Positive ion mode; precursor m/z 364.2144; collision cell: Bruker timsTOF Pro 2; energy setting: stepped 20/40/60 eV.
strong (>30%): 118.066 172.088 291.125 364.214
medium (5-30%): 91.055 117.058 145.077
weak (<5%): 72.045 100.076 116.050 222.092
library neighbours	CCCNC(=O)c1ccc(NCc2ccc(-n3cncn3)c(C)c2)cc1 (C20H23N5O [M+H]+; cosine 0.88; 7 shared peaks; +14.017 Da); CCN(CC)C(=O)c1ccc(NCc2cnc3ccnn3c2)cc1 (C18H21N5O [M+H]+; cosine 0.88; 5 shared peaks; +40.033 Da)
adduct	[M+H]+
neutral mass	363.2059
formula	C21H25N5O
neutral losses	C4H11N (diethylamine) to 291.125
smiles	CCN(CC)C(=O)c1ccc(NCc2ccc(-n3cncn3)c(C)c2)cc1
